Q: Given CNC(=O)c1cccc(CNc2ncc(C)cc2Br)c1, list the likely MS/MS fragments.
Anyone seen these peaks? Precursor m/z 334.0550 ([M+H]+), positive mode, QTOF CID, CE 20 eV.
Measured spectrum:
119.0501	8	C8H7O+
148.0764	69	C9H10NO+
303.0125	94	C14H12BrN2O+
334.0549	100	C15H17BrN3O+
CCS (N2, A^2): 169.0
